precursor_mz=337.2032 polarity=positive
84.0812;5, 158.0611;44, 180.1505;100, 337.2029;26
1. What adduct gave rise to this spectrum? [M+H]+
2. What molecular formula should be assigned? C20H24N4O
3. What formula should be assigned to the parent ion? C20H25N4O+
4. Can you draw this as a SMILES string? Cc1cc(C)n(C2CCCN(C(=O)c3c(C)[nH]c4ccccc34)C2)n1
5. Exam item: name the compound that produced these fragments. 3-[3-(3,5-dimethyl-1H-pyrazol-1-yl)piperidine-1-carbonyl]-2-methyl-1H-indole
6. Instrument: Bruker timsTOF Pro 2
7. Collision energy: 20 eV
8. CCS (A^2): 179.9
